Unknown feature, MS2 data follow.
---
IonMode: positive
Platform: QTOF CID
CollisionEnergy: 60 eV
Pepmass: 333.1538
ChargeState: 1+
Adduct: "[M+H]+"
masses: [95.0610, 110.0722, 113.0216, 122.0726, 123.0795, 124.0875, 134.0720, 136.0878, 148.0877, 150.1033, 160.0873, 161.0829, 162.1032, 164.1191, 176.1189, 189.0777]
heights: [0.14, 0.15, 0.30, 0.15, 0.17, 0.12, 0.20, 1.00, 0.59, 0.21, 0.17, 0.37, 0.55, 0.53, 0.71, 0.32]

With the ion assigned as [M+H]+, the free molecule has mass 333.1538 - 1.0073 = 332.1465.
Mass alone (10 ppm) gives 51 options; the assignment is C14H19F3N4O2, error +1.5 ppm, RDBE 6.
My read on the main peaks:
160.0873 C9H10N3+, loss of C5H10F3NO2
124.0875 C6H10N3+, loss of C8H10F3NO2
113.0216 C3H4F3O+, loss of C11H16N4O
Which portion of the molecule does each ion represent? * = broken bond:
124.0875 *C(*)c1nnc2n1CCC2
113.0216 *COCC(F)(F)F
Final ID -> O=C(COCC(F)(F)F)N1CCCC(c2nnc3n2CCC3)C1 | C14H19F3N4O2
